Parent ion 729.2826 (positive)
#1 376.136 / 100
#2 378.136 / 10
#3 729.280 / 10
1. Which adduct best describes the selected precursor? [2M+Na]+
2. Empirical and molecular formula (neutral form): C18H24FNO3S
3. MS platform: Bruker timsTOF Pro 2
4. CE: 20 eV
5. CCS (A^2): 257.8
